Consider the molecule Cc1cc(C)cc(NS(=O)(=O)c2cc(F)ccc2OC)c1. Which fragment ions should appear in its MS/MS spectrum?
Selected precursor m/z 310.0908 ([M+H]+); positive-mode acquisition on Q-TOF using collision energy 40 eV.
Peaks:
s (30-100%): 121.0890 [C8H11N+] | m (5-30%): 106.0654 [C7H8N+]; 120.0808 [C8H10N+]; 136.0763 | w (0-5%): 93.0700 [C7H9+]; 108.0813 [C7H10N+]
